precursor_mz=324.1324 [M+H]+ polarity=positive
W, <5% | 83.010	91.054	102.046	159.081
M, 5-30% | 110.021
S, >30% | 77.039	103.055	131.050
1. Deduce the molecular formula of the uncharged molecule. C16H16F3N3O
2. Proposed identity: 4-cyclobutyl-N-[1-(2,2,2-trifluoroethyl)-1H-pyrazol-4-yl]benzamide
3. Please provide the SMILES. O=C(Nc1cnn(CC(F)(F)F)c1)c1ccc(C2CCC2)cc1
4. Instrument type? Bruker timsTOF Pro 2
5. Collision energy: 60 eV
6. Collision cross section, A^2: 179.6
